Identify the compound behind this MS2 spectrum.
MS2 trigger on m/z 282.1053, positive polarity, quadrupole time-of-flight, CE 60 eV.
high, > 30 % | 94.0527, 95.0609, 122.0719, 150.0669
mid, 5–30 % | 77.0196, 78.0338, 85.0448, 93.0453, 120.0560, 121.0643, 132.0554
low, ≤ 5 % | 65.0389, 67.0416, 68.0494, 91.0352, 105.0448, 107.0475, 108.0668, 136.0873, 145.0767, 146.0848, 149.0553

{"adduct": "[M+H]+", "formula": "C13H13F2N3O2", "groups": "amide; lactam; pyridine", "smiles": "O=C1CN(C(=O)CC2CC(F)(F)C2)c2ccncc2N1"}
